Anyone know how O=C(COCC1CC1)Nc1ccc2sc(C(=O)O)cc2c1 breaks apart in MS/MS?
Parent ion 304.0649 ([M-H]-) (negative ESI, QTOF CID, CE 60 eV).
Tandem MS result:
{147.0121, 100};{147.0162, 93} "C8H5NS-";{148.0239, 49} "C8H6NS-";{156.0443, 8};{174.0048, 32} "C9H4NOS-"
CCS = 266.1
